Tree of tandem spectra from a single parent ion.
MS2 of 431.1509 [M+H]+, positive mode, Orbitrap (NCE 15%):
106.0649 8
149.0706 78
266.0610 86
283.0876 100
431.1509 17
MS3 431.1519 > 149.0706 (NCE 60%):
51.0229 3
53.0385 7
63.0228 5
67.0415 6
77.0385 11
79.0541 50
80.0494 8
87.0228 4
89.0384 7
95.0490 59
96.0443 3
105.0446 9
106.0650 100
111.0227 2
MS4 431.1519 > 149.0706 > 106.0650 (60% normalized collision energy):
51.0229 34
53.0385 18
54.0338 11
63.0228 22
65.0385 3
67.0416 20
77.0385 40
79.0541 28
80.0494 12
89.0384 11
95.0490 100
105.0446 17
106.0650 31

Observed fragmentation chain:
C24H20FN4O3+ -(C16H11FN2O2)-> C8H9N2O+ -(CHNO)-> C7H8N+
formula: C24H19FN4O3
smiles: N(C(N)=O)c1ccc(CNC(=O)c2ccccc2-c2ncc(-c3ccc(F)cc3)o2)cc1
